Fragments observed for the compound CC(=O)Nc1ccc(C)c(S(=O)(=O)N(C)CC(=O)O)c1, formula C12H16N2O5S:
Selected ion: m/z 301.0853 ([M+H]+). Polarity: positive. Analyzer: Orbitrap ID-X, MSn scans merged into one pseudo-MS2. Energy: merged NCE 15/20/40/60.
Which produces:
[255.0797,100.0] C11H15N2O3S+,[106.0650,79.4] C7H8N+,[166.0863,61.9],[148.0756,52.5] C9H10NO+,[79.0541,36.2]
[120.0807,27.7] C8H10N+,[230.0483,13.8] C9H12NO4S+,[107.0490,13.2],[44.0494,11.9] C2H6N+,[43.0178,11.6] C2H3O+
[164.0164,9.8] C8H6NOS+,[95.0490,9.4],[170.0271,8.4] C7H8NO2S+,[77.0385,7.3] C6H5+,[162.0913,6.3]
[149.1072,6.2],[124.0756,6.0],[51.0229,5.7],[84.0806,5.4],[109.0521,4.9]
